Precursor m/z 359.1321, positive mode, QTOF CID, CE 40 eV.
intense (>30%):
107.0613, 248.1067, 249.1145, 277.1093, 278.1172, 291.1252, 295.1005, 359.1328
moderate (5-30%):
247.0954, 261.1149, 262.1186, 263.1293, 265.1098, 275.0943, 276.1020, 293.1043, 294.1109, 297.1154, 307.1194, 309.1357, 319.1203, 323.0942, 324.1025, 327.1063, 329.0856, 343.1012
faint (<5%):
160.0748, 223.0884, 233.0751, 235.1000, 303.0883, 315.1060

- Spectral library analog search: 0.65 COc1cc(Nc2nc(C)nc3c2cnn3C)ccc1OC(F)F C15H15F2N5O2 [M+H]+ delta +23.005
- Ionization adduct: [M+H]+
- Neutral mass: 358.1241
- Formula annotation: C18H16F2N4O2
- Losses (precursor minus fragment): CH4O (methanol) to 327.1063
- Functional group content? methoxy, benzene ring, pyrazole, pyrimidine
- Structure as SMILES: c1cnc(C=Cc2ccc(OC(F)F)c(OC)c2)nc1-c1cnn(C)c1
- Substance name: 2-{2-[4-(difluoromethoxy)-3-methoxyphenyl]ethenyl}-4-(1-methyl-1H-pyrazol-4-yl)pyrimidine
